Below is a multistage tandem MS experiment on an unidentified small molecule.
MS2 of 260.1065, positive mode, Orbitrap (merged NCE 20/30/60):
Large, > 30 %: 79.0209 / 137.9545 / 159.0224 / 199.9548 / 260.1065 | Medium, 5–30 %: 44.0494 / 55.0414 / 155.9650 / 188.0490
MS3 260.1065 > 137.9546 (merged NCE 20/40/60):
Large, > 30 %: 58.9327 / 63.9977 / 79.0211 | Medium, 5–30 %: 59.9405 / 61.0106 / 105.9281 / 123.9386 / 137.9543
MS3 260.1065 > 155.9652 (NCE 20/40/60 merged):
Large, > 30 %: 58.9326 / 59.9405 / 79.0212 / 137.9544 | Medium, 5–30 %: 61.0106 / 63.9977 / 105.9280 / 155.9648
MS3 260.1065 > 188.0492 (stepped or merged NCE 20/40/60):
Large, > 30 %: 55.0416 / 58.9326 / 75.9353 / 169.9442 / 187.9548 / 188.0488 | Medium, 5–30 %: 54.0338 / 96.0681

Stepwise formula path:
C10H18N3O3S+ -(C4H8O)-> C6H10N3O2S+
adduct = [M+H]+
formula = C10H17N3O3S
smiles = CCOC1CN(S(=O)(=O)c2c(C)cnn2C)C1
